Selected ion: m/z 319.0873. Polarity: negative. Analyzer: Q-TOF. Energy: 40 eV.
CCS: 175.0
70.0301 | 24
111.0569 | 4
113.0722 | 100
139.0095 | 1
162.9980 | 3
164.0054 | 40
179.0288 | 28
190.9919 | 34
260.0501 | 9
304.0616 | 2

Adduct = [M-H]-
Neutral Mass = 320.0943
Formula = C14H16N4O3S
Smiles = COc1cccc2sc(NC(=O)N3CCC(C(N)=O)C3)nc12
